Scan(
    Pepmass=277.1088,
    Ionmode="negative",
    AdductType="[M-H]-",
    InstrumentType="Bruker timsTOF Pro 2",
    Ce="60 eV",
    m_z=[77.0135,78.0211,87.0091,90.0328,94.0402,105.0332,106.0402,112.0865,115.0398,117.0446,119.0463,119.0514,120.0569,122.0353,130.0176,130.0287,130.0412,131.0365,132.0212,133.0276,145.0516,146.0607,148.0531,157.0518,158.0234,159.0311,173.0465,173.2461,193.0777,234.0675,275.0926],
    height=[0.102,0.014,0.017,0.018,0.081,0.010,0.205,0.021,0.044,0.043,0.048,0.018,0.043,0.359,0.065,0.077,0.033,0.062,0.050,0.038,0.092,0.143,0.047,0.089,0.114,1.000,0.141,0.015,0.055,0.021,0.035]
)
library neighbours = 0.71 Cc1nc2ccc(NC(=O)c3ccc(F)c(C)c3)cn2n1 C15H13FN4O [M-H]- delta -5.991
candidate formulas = C8H18N6O3S (-0.1 ppm), C16H14N4O (-2.5 ppm), C16H19FOS (+7.2 ppm); 23 CHNOPSFCl formulas within 10 ppm
formula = C16H14N4O
smiles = C=Cc1ccc(C(=O)Nc2ccc3nc(C)nn3c2)cc1
